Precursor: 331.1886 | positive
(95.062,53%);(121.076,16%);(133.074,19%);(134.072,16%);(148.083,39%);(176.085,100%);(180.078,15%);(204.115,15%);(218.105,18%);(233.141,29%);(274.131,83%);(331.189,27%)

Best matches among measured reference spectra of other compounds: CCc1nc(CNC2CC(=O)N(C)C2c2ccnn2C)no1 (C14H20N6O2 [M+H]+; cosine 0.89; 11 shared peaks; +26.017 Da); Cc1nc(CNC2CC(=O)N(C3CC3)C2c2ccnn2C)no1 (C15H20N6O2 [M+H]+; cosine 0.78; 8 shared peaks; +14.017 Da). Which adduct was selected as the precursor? [M+H]+. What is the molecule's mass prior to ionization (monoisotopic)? 330.1804. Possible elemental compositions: C16H22N6O2 (+2.7 ppm), C11H20F2N10 (-8.2 ppm), C17H31O2PS (+9.3 ppm); 37 CHNOPSFCl formulas within 10 ppm. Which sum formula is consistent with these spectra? C16H22N6O2. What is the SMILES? CCc1nc(CNC2CC(=O)N(C3CC3)C2c2ccnn2C)no1. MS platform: Bruker timsTOF Pro 2. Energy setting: 20/40/60 eV combined. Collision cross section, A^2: 180.8.
